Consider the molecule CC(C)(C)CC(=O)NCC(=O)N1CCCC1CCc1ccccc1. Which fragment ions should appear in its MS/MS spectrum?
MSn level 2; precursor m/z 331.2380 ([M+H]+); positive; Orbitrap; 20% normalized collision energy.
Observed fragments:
{"masses": [176.1433, 233.1648, 331.2378, 156.1016],
 "heights": [100, 23, 5, 4],
 "assignment": ["C12H18N+", "C14H21N2O+", "C20H31N2O2+", "C8H14NO2+"]}
